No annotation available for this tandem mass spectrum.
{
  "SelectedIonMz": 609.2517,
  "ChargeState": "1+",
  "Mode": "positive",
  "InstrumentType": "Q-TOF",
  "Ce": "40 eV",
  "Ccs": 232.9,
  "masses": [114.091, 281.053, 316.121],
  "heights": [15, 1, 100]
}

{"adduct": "[2M+Na]+", "formula": "C13H19N5OS", "name": "4-({5,7-dimethyl-[1,2,4]triazolo[4,3-c]pyrimidin-3-yl}sulfanyl)-N,N-dimethylbutanamide", "smiles": "Cc1cc2nnc(SCCCC(=O)N(C)C)n2c(C)n1"}
